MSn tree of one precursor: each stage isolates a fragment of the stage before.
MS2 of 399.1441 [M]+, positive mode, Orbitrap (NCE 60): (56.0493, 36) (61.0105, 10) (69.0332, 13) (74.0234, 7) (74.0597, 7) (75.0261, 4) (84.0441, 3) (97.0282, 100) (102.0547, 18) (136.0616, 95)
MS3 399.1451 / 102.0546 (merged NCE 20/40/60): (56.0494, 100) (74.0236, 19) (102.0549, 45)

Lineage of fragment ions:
C15H23N6O5S+, minus C11H15N5O3S gives C4H8NO2+
Formula: C15H23N6O5S+
Class: 5-deoxyribonucleosides / 5-deoxy-5-thionucleosides
Smiles: C[S+](CCC(N)C(=O)O)CC1OC(n2cnc3c(N)ncnc32)C(O)C1O
Name: S-adenosyl-L-methionine
Reported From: Homo sapiens, Arabidopsis thaliana
